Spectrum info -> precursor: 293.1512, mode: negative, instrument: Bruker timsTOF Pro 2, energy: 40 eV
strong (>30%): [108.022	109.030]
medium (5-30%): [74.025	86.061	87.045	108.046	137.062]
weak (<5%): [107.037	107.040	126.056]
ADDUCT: [M-H]-
CANDIDATE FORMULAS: C8H22N8O2S (-0.6 ppm), C15H22N2O4 (+1.8 ppm), C15H22F4O (-7.5 ppm), C14H25F2O2P (+8.3 ppm); 21 CHNOPSFCl formulas within 10 ppm
FORMULA: C15H22N2O4
SMILES: CCOc1ccccc1OCC(=O)NCC(C)(C)C(N)=O
NAME: 3-[2-(2-ethoxyphenoxy)acetamido]-2,2-dimethylpropanamide
